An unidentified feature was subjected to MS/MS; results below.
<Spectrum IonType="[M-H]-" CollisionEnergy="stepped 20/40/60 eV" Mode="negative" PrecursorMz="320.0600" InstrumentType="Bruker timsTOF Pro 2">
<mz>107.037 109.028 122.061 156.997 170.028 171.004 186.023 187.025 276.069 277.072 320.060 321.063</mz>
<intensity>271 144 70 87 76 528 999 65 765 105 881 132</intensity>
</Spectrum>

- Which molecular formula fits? C15H15NO5S
- Candidate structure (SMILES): COc1cccc(S(=O)(=O)NCc2ccc(C(=O)O)cc2)c1
